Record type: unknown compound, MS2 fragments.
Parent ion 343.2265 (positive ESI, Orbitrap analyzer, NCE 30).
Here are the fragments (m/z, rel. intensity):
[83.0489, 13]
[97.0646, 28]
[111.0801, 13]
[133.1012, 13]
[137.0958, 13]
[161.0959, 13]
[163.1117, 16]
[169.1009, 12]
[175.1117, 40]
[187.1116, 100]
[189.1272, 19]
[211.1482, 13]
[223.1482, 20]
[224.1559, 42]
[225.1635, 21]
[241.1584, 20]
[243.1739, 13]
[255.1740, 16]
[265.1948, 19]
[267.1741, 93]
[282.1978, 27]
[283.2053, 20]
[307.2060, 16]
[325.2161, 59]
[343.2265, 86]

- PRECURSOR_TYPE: [M+H]+
- Monoisotopic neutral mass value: 342.2195
- Formula, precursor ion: C22H31O3+
- Which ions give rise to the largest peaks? 325.2161 C22H29O2+; 267.1741 C19H23O+; 224.1559 C17H20+; 187.1116 C13H15O+; 175.1117 C12H15O+
- Formula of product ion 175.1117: C12H15O+
- Can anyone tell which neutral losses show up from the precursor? H2O (water) to 325.2161
- Which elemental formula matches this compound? C22H30O3
- Ring/double-bond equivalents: 8
- Chemical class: Pregnane steroids
- Detected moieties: ketone, alcohol, steroid-type tetracycle
- Proposed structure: CC(=O)C1(O)CCC2C3C=C(C)C4=CC(=O)CCC4(C)C3CCC21C
- Compound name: megestrol
